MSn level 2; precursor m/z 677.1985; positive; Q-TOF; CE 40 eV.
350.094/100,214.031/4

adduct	[2M+Na]+
formula	C17H17N3O2S
rdbe	11
